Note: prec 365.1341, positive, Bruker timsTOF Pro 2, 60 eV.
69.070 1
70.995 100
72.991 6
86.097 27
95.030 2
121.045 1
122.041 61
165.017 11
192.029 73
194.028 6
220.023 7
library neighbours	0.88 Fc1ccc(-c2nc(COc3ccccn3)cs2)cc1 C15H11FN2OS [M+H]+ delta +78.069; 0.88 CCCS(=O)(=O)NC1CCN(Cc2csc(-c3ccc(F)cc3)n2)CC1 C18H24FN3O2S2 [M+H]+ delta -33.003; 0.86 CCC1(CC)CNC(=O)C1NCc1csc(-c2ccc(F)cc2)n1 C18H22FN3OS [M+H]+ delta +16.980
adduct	[M+H]+
neutral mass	364.1257
formula	C18H21FN2O3S
fragments	220.023 C11H7FNOS+; 192.029 C10H7FNS+; 86.097 C5H12N+
smiles	COC(=O)C(CC(C)C)NC(=O)Cc1csc(-c2ccc(F)cc2)n1
